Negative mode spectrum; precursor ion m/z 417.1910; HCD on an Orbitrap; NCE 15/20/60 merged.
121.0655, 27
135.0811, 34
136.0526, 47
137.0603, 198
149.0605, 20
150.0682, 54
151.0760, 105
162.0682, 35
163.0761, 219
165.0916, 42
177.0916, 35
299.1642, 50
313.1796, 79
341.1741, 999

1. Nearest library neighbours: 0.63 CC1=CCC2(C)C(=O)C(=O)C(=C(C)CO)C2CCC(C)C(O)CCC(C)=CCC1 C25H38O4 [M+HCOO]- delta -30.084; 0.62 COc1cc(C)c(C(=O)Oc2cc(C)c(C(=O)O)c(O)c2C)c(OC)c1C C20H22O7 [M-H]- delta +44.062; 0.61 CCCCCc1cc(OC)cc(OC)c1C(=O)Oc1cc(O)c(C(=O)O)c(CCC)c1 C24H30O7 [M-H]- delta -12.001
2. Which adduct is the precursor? [M+HCOO]-
3. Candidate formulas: C14H32N2O7S (-0.6 ppm), C22H28O5 (-2.4 ppm), C18H24F4N4 (-2.5 ppm); 34 CHNOPSFCl formulas within 5 ppm
4. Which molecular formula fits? C22H28O5
5. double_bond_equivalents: 9
6. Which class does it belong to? Steroids and steroid derivatives / Hydroxysteroids
7. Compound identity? meprednisone
8. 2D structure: CC1CC2C3CCC4=CC(=O)C=CC4(C)C3C(=O)CC2(C)C1(O)C(=O)CO
